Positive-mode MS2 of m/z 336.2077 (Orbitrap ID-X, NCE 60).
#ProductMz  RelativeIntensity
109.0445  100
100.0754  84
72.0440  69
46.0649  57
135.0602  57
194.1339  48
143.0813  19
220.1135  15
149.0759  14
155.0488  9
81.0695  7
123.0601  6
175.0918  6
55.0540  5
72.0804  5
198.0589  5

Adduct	[M+H]+
Formula	C18H26FN3O2
Smiles	CN(C)C(=O)CCNC(=O)N1CCC(Cc2cccc(F)c2)CC1
